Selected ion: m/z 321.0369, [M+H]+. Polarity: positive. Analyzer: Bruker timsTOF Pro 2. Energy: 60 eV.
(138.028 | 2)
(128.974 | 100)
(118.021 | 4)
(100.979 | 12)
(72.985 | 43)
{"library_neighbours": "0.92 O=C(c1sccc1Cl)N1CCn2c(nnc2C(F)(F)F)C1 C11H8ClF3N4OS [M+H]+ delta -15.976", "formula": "C11H8ClF3N4O2", "name": "7-(5-chlorofuran-2-carbonyl)-3-(trifluoromethyl)-5H,6H,7H,8H-[1,2,4]triazolo[4,3-a]pyrazine", "smiles": "O=C(c1ccc(Cl)o1)N1CCn2c(nnc2C(F)(F)F)C1"}
